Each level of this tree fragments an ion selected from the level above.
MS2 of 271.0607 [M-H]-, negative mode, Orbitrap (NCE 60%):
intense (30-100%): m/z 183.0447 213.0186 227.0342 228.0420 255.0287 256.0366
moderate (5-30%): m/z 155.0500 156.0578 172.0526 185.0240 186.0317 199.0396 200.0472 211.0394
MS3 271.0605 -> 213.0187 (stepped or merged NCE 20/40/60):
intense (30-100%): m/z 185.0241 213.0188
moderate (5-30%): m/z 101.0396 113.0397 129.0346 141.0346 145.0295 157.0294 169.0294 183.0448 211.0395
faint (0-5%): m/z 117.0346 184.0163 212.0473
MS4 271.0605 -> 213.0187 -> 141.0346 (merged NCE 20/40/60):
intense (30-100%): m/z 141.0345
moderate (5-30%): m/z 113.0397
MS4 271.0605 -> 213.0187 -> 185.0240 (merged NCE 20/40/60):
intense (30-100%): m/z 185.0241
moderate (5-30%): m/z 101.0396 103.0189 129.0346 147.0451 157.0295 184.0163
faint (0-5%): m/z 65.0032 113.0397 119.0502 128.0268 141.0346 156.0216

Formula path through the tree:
C15H11O5- -(C3H6O)-> C12H5O4- -(CO)-> C11H5O3-
Formula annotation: C15H12O5. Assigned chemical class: Phenylpropanoids and polyketides / Coumarins and derivatives. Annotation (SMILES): COc1cc(O)c2c(=O)oc3cc(O)cc(C)c3c2c1. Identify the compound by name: Alternariol monomethyl ether.
